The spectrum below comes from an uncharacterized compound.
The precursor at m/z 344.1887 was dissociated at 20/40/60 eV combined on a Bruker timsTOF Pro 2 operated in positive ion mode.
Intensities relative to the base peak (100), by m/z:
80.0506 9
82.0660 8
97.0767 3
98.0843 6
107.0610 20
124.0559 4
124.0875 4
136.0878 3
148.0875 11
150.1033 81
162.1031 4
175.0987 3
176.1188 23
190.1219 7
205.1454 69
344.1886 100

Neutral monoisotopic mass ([M+H]+): 344.1887 - 1.0073 = 343.1814 Da
Only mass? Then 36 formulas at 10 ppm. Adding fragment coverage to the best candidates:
C15H23F2N5O2 -1.6 ppm, 100%
C18H22FN5O +1.7 ppm, 100%
C16H27FN3O2P -3.1 ppm, 100%
C17H27ClFN3O -3.6 ppm, 100%
C13H25N7O2S +6.9 ppm, 100%
Both C18H22FN5O and C15H23F2N5O2 annotate the same product ions, yet the formula is C18H22FN5O (+1.7 ppm, RDBE 10).
Going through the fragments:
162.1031 C9H12N3+, loss of C9H11FN2O
124.0875 C6H10N3+, loss of C12H13FN2O
124.0559 C7H7FN+, loss of C11H16N4O
98.0843 C5H10N2+, loss of C13H13FN3O
82.0660 C5H8N+, loss of C13H15FN4O
The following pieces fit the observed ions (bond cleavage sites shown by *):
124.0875 *N(*)c1nc(C)cnc1C
98.0843 *CN1CCN(*)CC1
The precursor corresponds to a C18H22FN5O species with structure c1(C)cnc(C)c(N2CCN(CC(=O)Nc3ccccc3F)CC2)n1.
